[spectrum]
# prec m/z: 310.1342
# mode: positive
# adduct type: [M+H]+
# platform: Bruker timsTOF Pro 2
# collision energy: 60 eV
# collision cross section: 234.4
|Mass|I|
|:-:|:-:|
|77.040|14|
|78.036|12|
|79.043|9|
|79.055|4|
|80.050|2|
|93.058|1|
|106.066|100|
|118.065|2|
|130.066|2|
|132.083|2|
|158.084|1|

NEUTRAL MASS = 309.1259
PRECURSOR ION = C13H20N5O2S+
FRAGMENTS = 106.066 C7H8N+; 78.036 C2H8NS+; 77.040 C6H5+
FORMULA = C13H19N5O2S
RDBE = 7
GROUPS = sulfonamide; pyridine
SMILES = CC(c1cccnc1)n1cc(CCS(=O)(=O)N(C)C)nn1
